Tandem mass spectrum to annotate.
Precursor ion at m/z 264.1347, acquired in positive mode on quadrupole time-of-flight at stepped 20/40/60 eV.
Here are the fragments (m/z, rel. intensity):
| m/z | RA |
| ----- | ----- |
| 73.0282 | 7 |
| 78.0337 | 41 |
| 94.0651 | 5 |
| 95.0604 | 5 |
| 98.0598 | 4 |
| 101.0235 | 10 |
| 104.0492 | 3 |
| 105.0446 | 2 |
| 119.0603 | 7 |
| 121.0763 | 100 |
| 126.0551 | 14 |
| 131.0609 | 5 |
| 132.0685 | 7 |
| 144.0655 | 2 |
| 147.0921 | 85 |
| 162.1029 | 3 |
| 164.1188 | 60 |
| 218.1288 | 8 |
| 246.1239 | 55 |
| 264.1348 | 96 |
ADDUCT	[M+H]+
NEUTRAL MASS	263.1270
PRECURSOR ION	C13H18N3O3+
FORMULA	C13H17N3O3
SMILES	O=C(O)CCC(=O)N1CCN(c2ccccn2)CC1
